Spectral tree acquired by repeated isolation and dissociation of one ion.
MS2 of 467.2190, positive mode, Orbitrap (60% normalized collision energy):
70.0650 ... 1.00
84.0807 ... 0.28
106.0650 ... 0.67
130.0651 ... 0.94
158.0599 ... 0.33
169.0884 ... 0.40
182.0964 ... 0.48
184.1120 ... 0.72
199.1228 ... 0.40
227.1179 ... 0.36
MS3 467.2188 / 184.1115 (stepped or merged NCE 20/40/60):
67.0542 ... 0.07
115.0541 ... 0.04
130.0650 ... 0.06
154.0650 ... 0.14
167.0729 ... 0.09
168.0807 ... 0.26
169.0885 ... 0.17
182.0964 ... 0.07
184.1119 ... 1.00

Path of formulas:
C27H27N6O2+, minus C14H13N5O2 gives C13H14N+
ADDUCT: [M+H]+
FORMULA: C27H26N6O2
SMILES: C1CCN(C(=O)Nc2cccc(Cn3nc4ccccn4c3=O)c2)CC1c1cc2ccccc2[nH]1
